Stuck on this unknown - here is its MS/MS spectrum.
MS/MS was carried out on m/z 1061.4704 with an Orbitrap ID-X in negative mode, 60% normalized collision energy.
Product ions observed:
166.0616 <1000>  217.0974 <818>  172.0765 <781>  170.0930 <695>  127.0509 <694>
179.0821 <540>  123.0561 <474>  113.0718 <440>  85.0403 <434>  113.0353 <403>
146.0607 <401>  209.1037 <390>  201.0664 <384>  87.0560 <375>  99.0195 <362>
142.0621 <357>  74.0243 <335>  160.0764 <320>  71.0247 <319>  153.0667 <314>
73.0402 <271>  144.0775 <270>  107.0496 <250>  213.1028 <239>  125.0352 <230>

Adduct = [M-H]-
Formula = C54H66N10O13
Smiles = CC(NC(=O)C(Cc1ccccc1)NC(=O)C(CCC(N)=O)NC(=O)CNC(=O)C1CCCN1C(=O)C(Cc1ccccc1)NC(=O)C(N)Cc1ccc(O)cc1)C(=O)NC(Cc1ccccc1)C(=O)NC(CO)C(=O)O
Name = chemerin C-terminal peptide
